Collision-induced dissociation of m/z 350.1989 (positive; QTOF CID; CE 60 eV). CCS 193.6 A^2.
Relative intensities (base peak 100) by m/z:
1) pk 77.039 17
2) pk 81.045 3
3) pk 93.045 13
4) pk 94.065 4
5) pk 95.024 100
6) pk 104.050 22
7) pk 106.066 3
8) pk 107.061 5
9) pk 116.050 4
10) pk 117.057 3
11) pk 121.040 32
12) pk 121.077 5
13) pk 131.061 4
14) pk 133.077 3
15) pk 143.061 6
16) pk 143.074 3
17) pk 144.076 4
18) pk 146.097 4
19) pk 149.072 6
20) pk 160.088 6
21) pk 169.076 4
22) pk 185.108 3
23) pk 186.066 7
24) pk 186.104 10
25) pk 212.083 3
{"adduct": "[M+H]+", "candidate_formulas": "C17H24FN5O2 (+0.6 ppm), C12H27F4N5S (-2.0 ppm), C20H23N5O (+3.9 ppm), C17H33ClNO2P (-6.1 ppm); 27 CHNOPSFCl formulas within 10 ppm", "formula": "C20H23N5O", "fragments": "186.104 C11H12N3+; 186.066 C10H8N3O+; 149.072 C8H9N2O+; 121.040 C6H5N2O+; 104.050 C7H6N+; 95.024 C4H3N2O+; 93.045 C5H5N2+; 77.039 C6H5+", "groups": "amide, benzene ring, pyrazole", "smiles": "c1ccc(-n2ncc(NC(=O)c3ccnn3C3CCC3)c2C(C)C)cc1"}
